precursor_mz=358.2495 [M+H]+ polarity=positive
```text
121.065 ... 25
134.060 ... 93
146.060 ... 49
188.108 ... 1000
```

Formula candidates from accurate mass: C21H31N3O2 (+1.7 ppm), C11H32FN9OS (-3.4 ppm), C19H30F3N3 (+8.5 ppm); 23 CHNOPSFCl formulas within 10 ppm
From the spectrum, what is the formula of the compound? C21H31N3O2
Formula, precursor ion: C21H32N3O2+
Key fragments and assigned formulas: 188.108 C12H14NO+, 146.060 C9H8NO+, 134.060 C8H8NO+
Deduced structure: CCN(CC)C1CCN(C(=O)C(C(C)C)N2Cc3ccccc3C2=O)C1
Which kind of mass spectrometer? Bruker timsTOF Pro 2
Energy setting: 40 eV
Collision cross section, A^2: 182.8
